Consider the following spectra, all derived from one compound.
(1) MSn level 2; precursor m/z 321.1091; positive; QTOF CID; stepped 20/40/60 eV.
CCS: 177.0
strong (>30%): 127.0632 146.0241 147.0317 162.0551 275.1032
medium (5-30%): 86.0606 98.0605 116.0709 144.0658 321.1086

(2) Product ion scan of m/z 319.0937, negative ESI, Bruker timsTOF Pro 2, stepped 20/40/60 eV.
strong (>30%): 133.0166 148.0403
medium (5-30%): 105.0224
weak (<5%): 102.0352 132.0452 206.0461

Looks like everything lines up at 320.1018 from 321.1091 as [M+H]+; 320.1010 from 319.0937 as [M-H]- neutral.
1. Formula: C15H16N2O6
2. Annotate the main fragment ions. from the [M-H]- precursor, 148.0403 C8H6NO2-; 133.0166 C7H3NO2-; 105.0224 C6H3NO-
3. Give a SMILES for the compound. COc1cc(C#N)ccc1OCC(=O)N1CCOCC1C(=O)O
4. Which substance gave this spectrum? 4-[2-(4-cyano-2-methoxyphenoxy)acetyl]morpholine-3-carboxylic acid
